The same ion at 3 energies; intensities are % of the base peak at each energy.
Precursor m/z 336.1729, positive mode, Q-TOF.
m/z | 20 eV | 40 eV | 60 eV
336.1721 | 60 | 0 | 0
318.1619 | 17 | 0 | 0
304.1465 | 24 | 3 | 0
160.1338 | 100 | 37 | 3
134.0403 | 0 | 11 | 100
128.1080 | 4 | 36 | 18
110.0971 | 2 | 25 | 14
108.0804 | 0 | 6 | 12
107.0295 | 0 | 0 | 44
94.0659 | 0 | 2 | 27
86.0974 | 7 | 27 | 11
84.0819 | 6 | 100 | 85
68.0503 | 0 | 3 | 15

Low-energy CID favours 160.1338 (C8H18NO2+), whereas high-energy CID favours 134.0403 (C8H5FN+).
1. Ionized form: [M+H]+
2. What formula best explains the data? C17H22FN3O3
3. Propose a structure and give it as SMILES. COCC1CN(C(=O)NCc2ccc(C#N)c(F)c2)CC(C)(C)O1
